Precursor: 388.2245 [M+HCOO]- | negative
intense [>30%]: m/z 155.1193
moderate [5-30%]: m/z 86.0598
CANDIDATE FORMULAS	C20H29N3O2 (+0.9 ppm), C10H27F2N9O2 (+2.1 ppm), C15H30ClN7 (+3.4 ppm), C13H26FN9O (+5.4 ppm); 20 CHNOPSFCl formulas within 10 ppm
FORMULA	C20H29N3O2
FRAGMENTS	155.1193 C8H15N2O-; 86.0598 C4H8NO-
GROUPS	amide; urea; benzene ring; piperazine
SMILES	CC(C)C(=O)N1CCN(C(=O)NC2CC(C)(c3ccccc3)C2)CC1
INSTRUMENT	Bruker timsTOF Pro 2
COLLISION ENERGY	40 eV
CCS	218.8
